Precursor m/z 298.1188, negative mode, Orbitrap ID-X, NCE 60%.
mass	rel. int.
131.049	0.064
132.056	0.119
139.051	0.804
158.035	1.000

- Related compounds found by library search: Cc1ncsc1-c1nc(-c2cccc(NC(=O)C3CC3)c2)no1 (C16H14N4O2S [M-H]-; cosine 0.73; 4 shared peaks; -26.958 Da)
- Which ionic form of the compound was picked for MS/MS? [M-H]-
- Monoisotopic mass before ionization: 299.1270
- What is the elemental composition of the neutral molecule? C16H17N3O3
- Which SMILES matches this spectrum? O=C(Nc1cccc(-c2noc(C3CCCO3)n2)c1)C1CC1
